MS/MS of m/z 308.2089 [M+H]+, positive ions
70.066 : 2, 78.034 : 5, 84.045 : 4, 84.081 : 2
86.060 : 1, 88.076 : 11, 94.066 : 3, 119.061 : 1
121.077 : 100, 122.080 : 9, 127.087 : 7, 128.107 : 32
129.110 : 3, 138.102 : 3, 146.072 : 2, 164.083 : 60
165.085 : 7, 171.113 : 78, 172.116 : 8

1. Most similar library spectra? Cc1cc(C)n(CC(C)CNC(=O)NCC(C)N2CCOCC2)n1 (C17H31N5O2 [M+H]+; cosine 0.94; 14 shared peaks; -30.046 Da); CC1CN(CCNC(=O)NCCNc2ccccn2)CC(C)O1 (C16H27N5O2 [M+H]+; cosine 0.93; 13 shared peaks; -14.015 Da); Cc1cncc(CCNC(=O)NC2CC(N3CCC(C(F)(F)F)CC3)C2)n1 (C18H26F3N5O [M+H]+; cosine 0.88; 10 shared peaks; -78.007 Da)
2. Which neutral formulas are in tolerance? C15H25N5O2 (+2.6 ppm), C13H30N3O3P (-2.8 ppm), C10H26ClN9 (+5.4 ppm), C10H23F2N9 (-9.2 ppm); 9 CHNOPSFCl formulas within 10 ppm
3. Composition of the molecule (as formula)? C15H25N5O2
4. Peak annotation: 171.113 C8H15N2O2+, 164.083 C8H10N3O+, 128.107 C7H14NO+, 121.077 C7H9N2+, 88.076 C4H10NO+
5. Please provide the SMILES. CC(CNC(=O)NCCNc1ccccn1)N1CCOCC1
6. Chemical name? 1-[2-(morpholin-4-yl)propyl]-3-{2-[(pyridin-2-yl)amino]ethyl}urea
7. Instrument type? Bruker timsTOF Pro 2
8. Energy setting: 40 eV
9. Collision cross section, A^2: 173.5
